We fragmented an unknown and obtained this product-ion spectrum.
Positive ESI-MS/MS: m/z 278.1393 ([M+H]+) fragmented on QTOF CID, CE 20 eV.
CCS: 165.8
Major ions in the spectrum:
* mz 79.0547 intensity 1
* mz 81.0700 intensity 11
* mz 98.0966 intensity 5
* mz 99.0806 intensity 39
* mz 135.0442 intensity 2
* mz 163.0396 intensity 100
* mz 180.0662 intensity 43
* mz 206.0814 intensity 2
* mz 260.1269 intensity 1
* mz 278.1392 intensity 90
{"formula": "C15H19NO4", "rdbe": "7", "groups": "ester, amide, methoxy, benzene ring", "smiles": "COC(=O)c1cccc(C(=O)NC(C)C2CCCO2)c1"}
